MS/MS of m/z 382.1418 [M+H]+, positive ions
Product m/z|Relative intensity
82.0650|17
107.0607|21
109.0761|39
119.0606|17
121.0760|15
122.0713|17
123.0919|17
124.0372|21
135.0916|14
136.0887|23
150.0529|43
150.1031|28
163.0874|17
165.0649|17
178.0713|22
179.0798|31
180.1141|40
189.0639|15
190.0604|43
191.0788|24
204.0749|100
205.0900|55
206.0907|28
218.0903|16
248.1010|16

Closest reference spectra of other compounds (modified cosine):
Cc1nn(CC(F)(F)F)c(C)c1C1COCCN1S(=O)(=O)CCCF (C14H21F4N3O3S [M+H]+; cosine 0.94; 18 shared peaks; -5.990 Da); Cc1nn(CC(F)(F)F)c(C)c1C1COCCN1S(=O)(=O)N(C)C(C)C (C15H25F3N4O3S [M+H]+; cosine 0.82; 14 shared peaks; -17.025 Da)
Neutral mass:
381.1334
Anyone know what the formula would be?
C15H22F3N3O3S
Q: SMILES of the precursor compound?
Cc1nn(CC(F)(F)F)c(C)c1C1COCCN1S(=O)(=O)C1(C)CC1
Instrument:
Bruker timsTOF Pro 2
Collision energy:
60 eV
Collision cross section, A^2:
179.3
